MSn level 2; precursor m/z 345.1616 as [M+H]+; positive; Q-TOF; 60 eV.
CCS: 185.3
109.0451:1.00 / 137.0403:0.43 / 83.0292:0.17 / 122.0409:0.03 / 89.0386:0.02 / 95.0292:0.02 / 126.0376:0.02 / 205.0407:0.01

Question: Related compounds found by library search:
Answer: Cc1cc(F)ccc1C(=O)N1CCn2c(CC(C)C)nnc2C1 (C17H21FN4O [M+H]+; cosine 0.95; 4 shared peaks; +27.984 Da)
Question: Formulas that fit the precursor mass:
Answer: C10H24N4O9 (0.0 ppm), C12H27ClFN4O2P (-0.3 ppm), C19H21FN2O3 (+2.0 ppm), C11H26ClFN6OS (-5.3 ppm), C12H24N8S2 (-6.4 ppm); 64 CHNOPSFCl formulas within 10 ppm
Question: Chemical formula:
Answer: C19H21FN2O3
Question: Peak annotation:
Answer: 137.0403 C8H6FO+, 109.0451 C7H6F+
Question: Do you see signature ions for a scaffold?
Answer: 109.0451 = fluorobenzyl
Question: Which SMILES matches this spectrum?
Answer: Cc1ccc(C(=O)NC2CCN(C(=O)c3ccc(F)c(C)c3)CC2)o1
